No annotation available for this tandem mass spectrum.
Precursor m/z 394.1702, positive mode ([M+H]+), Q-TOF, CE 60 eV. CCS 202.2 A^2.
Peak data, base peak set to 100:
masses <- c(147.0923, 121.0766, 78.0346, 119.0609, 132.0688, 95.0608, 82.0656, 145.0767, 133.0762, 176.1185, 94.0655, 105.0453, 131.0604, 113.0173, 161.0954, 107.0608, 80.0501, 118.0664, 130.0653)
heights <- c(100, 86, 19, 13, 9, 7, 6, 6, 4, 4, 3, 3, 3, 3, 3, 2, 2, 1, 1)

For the [M+H]+ case the neutral comes to 394.1702 - 1.0073 = 393.1629 Da.
Candidates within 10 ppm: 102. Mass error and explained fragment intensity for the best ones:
C16H26F2N3O4P +0.1 ppm, 100%
C13H25ClFN9S +0.8 ppm, 100%
C21H29ClNO2P +1.2 ppm, 100%
C15H22F3N5O4 +1.4 ppm, 100%
C21H23N5OS +1.5 ppm, 100%
Fragment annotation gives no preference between C21H23N5OS and C15H22F3N5O4; C21H23N5OS is the formula (+1.5 ppm, RDBE 13).
So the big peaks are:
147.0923 C9H11N2+, loss of C12H13N3OS
132.0688 C8H8N2+, loss of C13H16N3OS
121.0766 C7H9N2+, loss of C14H15N3OS
119.0609 C7H7N2+, loss of C14H17N3OS
95.0608 C5H7N2+, loss of C16H17N3OS
82.0656 C5H8N+, loss of C16H16N4OS
78.0346 C5H4N+, loss of C16H20N4OS
Pieces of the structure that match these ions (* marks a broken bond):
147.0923 *CCN(CC*)c1ccccn1
78.0346 *c1ccccn1
Conclusion: N-(4-benzyl-1,3-thiazol-2-yl)-2-[4-(pyridin-2-yl)piperazin-1-yl]acetamide, C21H23N5OS, O=C(CN1CCN(c2ccccn2)CC1)Nc1nc(Cc2ccccc2)cs1.
